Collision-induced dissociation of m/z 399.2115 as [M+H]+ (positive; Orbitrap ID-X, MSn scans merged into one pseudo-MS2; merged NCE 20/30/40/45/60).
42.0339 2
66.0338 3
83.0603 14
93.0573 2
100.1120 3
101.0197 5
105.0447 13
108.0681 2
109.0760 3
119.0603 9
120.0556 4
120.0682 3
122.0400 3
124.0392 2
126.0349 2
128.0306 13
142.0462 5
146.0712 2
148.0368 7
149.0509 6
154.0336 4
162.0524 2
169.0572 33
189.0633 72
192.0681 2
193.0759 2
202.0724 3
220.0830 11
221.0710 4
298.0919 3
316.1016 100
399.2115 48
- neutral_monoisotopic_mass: 398.2042
- Write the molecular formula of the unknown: C18H25F3N6O
- Which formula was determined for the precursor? C18H26F3N6O+
- Neutral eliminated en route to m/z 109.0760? C12H17F3N4O
- What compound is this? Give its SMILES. CCCN(CCC)C(=O)c1cc2n(n1)C(C(F)(F)F)CC(c1cnn(C)c1)N2
